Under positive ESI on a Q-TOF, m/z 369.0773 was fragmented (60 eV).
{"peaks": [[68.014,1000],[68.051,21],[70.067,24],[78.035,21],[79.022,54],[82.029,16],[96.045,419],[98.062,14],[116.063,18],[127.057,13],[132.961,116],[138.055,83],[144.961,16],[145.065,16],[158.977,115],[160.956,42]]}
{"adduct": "[M+H]+", "precursor_ion": "C17H19Cl2N2O3+", "diagnostic_ions": "70.067 = pyrrolinium (proline/pyrrolidine immonium)", "formula": "C17H18Cl2N2O3", "rdbe": "9", "groups": "amide; benzene ring; pyrrolidine; aryl chloride", "smiles": "CCc1noc(C)c1C(=O)N1CCC(Oc2ccc(Cl)c(Cl)c2)C1"}
